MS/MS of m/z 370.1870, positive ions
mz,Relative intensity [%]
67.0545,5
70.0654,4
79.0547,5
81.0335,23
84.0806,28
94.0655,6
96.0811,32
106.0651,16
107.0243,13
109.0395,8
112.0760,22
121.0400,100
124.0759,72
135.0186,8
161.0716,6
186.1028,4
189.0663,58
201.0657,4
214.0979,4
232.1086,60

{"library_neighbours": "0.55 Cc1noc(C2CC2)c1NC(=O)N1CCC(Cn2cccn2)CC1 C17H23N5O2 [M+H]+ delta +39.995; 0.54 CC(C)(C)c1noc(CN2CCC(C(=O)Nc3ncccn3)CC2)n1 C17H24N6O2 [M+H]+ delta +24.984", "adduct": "[M+H]+", "candidate_formulas": "C19H23N5O3 (-1.0 ppm), C16H33Cl2N3S (+6.8 ppm), C14H29FN3O5P (-8.6 ppm); 52 CHNOPSFCl formulas within 10 ppm", "formula": "C19H23N5O3", "fragments": "232.1086 C12H14N3O2+, 189.0663 C10H9N2O2+, 124.0759 C7H10NO+, 121.0400 C6H5N2O+, 112.0760 C6H10NO+, 96.0811 C6H10N+, 84.0806 C5H10N+, 81.0335 C5H5O+", "diagnostic_ions": "84.0806 = tetrahydropyridinium (piperidine type)", "smiles": "NC(=O)c1cc(NC(=O)C2CCCN(CC(=O)Nc3ccccc3)C2)c[nH]1", "instrument": "Bruker timsTOF Pro 2", "collision_energy": "60 eV", "ccs": "200.8"}
